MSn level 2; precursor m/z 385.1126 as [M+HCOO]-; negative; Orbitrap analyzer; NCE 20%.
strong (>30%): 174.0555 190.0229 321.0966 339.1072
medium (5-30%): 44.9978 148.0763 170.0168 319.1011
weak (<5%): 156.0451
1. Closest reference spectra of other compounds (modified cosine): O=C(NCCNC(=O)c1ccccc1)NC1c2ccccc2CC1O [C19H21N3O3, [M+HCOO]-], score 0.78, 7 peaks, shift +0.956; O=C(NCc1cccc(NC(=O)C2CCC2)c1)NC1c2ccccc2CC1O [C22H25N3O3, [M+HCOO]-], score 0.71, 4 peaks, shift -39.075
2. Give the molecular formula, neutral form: C15H15F3N4O2
3. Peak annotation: 339.1072 C15H14F3N4O2-, 321.0966 C15H12F3N4O-, 174.0555 C10H8NO2-
4. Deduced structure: O=C(Nc1cnn(CC(F)(F)F)c1)NC1c2ccccc2CC1O
